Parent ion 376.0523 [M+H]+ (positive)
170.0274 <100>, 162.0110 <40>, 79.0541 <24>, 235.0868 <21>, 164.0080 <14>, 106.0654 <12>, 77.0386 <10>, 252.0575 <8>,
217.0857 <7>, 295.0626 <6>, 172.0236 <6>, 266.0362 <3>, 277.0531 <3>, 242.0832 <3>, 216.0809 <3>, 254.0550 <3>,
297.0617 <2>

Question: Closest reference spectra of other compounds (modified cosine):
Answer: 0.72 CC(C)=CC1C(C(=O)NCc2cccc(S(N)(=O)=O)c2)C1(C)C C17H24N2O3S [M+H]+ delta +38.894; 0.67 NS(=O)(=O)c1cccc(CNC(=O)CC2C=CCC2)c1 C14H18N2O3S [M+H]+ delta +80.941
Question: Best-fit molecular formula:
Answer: C17H14ClN3O3S
Question: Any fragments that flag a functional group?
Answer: 77.0386 = phenyl
Question: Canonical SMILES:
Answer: NS(=O)(=O)c1cccc(CNC(=O)c2cc(Cl)c3ccccc3n2)c1
Question: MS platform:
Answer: Bruker timsTOF Pro 2
Question: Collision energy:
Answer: 40 eV
Question: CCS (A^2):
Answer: 186.3
